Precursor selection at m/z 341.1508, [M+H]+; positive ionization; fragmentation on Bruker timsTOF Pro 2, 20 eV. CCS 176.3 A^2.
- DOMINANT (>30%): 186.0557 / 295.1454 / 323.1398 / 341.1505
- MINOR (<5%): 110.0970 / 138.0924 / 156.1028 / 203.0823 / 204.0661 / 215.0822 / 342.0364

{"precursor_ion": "C19H21N2O4+", "fragments": "323.1398 C19H19N2O3+; 295.1454 C18H19N2O2+; 186.0557 C11H8NO2+", "neutral_losses": "H2O (water) to 323.1398, CH2O2 (formic acid (or H2O + CO)) to 295.1454", "formula": "C19H20N2O4", "rdbe": "11", "smiles": "Cc1c(C(=O)N2CC3CCCC3(C(=O)O)C2)c(O)nc2ccccc12", "name": "(3aS,6aR)-2-(2-hydroxy-4-methylquinoline-3-carbonyl)-octahydrocyclopenta[c]pyrrole-3a-carboxylic acid"}
